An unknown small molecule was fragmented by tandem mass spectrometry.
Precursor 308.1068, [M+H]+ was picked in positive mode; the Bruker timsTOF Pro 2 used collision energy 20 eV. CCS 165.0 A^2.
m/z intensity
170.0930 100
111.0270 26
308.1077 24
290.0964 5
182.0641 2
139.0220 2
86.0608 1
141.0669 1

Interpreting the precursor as [M+H]+ gives M = 308.1068 - 1.0073, i.e. 307.0995 Da.
Candidates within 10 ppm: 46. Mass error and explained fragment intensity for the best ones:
C14H17N3O3S +1.5 ppm, 100%
C11H18FN3O4S -2.2 ppm, 100%
C9H18ClN7OS +4.3 ppm, 99%
C8H18N7O2PS +4.9 ppm, 100%
Coverage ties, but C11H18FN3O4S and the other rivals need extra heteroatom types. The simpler C14H17N3O3S is right (+1.5 ppm; RDBE 8).
Major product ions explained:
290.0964 C14H16N3O2S+, loss of water (H2O)
170.0930 C7H12N3O2+, loss of C7H6OS
111.0270 C6H7S+, loss of C8H11N3O3
Structural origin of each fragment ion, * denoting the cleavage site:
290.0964 *CCN(CC(*)c1nnc(C)o1)C(=O)C(C)c1ccsc1
170.0930 *N1CCOC(c2nnc(C)o2)C1
111.0270 *C(C)c1ccsc1
Structure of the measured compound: 1-[2-(5-methyl-1,3,4-oxadiazol-2-yl)morpholin-4-yl]-2-(thiophen-3-yl)propan-1-one, C14H17N3O3S, Cc1nnc(C2CN(C(=O)C(C)c3ccsc3)CCO2)o1.
